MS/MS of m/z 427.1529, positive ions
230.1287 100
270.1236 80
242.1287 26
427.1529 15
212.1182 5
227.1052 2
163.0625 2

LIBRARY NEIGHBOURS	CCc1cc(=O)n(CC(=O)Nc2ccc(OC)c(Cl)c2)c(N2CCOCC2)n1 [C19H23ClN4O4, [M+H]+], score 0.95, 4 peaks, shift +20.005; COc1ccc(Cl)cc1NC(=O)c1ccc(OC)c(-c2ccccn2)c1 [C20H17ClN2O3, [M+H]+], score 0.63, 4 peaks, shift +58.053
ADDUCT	[M+H]+
FORMULA	C22H23ClN4O3
RDBE	13
SMILES	COc1ccc(NC(=O)Cn2c(Nc3cc(C)cc(C)c3)nc(C)cc2=O)cc1Cl
INSTRUMENT	Orbitrap ID-X
COLLISION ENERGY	30% (normalized)
